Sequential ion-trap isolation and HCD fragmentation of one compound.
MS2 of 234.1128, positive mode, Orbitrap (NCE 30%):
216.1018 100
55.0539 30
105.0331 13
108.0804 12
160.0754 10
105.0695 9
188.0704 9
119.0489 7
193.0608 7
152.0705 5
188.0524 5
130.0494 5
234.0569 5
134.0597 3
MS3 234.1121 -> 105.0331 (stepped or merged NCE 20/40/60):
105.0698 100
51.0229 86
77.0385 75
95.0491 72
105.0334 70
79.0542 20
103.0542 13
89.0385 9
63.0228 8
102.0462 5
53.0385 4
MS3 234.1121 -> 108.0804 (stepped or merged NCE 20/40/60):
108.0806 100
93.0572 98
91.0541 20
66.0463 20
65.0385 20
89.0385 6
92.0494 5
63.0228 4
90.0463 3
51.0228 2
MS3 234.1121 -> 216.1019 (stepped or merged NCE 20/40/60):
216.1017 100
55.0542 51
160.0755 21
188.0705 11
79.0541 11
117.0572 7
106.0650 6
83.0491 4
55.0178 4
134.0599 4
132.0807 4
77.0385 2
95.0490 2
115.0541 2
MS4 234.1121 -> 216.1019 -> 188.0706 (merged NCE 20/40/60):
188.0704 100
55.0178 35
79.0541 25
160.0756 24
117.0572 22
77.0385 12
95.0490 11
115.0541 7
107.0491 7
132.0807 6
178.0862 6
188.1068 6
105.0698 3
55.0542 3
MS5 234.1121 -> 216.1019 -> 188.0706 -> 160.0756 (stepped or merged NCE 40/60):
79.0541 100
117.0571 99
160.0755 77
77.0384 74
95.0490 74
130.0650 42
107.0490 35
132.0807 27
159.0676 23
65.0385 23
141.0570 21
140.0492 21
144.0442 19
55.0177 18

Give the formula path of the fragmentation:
C13H16NO3+ -(C6H11NO2)-> C7H5O+
C13H16NO3+ -(C6H6O3)-> C7H10N+
C13H16NO3+ -(H2O)-> C13H14NO2+ -(C2H4)-> C11H10NO2+ -(CO)-> C10H10NO+
- In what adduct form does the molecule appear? [M+H]+
- Which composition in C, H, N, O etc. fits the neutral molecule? C13H15NO3
- Propose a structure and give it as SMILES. C(=O)(Nc1cc(C(=O)O)ccc1C)C1CCC1
- What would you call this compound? 3-[(cyclobutylcarbonyl)amino]-4-methylbenzoic acid
